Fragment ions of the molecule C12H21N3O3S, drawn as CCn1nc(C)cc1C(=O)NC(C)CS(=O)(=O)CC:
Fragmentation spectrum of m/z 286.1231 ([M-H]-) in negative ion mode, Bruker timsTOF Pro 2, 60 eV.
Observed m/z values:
weak (0-5%): 77.978, 107.016
medium (5-30%): 81.046, 93.001
strong (30-100%): 63.963, 78.986
CCS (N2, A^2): 168.0
